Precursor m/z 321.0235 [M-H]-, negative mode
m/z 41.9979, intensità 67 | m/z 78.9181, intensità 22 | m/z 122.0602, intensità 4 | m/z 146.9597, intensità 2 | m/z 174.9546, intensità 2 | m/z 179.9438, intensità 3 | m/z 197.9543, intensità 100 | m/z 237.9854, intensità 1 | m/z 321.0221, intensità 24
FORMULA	C14H15BrN2O2
DIAGNOSTIC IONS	78.9181 = bromide; 41.9979 = cyanate
GROUPS	amide; lactam; benzene ring; aryl bromide
SMILES	O=C(NC1CC(=O)N(C2CC2)C1)c1ccc(Br)cc1
INSTRUMENT	Orbitrap ID-X
COLLISION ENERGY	NCE 30%
